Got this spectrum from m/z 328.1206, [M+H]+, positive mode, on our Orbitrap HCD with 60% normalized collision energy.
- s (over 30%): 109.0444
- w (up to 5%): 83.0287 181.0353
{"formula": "C16H14FN5O2", "fragments": "109.0444 C7H6F+", "diagnostic_ions": "109.0444 = fluorobenzyl", "smiles": "O=C(c1[nH]nc2nc[nH]c(=O)c12)N(Cc1ccccc1F)C1CC1"}
